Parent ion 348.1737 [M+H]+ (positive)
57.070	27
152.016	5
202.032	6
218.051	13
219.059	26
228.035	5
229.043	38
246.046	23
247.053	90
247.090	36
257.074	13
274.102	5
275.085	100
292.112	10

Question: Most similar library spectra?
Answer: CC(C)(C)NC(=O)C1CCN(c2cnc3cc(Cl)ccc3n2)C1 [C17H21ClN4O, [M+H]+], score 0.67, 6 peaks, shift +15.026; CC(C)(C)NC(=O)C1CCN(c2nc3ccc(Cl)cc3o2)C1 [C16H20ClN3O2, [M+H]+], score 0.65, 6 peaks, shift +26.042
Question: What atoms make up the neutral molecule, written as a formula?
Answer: C18H25N3O2S
Question: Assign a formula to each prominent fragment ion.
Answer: 275.085 C14H15N2O2S+, 247.053 C12H11N2O2S+, 229.043 C12H9N2OS+
Question: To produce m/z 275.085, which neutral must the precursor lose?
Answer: C4H11N
Question: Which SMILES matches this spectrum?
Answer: CCOc1ccc2nc(N3CCC(C(=O)NC(C)(C)C)C3)sc2c1
Question: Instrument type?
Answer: Orbitrap ID-X
Question: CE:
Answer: NCE 60
